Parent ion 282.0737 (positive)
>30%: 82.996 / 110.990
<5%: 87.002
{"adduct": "[M+H]+", "formula": "C12H15N3OS2", "precursor_ion": "C12H16N3OS2+", "smiles": "CC(C)(C)c1nnc(CNC(=O)c2ccsc2)s1", "instrument": "Bruker timsTOF Pro 2", "collision_energy": "60 eV", "ccs": "166.9"}
